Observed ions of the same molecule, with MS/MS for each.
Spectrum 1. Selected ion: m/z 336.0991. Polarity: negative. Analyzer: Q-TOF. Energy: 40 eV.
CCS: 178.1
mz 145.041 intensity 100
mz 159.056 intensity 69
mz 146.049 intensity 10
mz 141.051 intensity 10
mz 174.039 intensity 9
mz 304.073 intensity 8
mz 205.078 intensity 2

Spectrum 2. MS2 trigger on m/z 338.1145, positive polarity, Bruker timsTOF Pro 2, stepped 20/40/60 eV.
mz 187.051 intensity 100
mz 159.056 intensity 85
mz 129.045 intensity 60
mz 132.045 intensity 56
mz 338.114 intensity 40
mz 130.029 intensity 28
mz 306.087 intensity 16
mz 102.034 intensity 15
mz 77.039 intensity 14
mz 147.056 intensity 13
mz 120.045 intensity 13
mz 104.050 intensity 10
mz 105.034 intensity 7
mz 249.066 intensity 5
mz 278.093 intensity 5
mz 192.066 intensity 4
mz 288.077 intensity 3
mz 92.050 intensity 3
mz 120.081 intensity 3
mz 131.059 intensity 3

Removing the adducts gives 337.1064 from 336.0991 as [M-H]-, 337.1072 from 338.1145 as [M+H]+.
Identify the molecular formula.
C18H15N3O4
Major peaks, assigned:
from the [M+H]+ precursor, 187.051 C10H7N2O2+; 159.056 C9H7N2O+; 132.045 C8H6NO+; 130.029 C8H4NO+; 129.045 C8H5N2+
Best-matching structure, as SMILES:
COC(=O)c1ccccc1NC(=O)Cn1cnc2ccccc2c1=O
